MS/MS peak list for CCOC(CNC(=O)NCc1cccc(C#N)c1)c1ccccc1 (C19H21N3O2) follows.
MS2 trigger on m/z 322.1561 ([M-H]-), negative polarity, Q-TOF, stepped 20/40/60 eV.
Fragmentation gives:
118.0662 [100]
174.0669 [49]
131.0606 [43]
102.0352 [15]
116.0507 [14]
157.0416 [13]
276.1109 [6]
233.1076 [6]
235.0596 [2]
CCS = 183.5
